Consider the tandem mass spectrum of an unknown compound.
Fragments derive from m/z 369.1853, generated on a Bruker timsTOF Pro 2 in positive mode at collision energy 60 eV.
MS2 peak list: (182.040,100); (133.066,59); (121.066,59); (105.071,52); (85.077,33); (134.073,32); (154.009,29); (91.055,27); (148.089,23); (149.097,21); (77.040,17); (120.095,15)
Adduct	[M+H]+
Formula	C18H28N2O4S
Smiles	CCOc1ccc(C(C)(C)C)cc1S(=O)(=O)N1CCN(C(C)=O)CC1
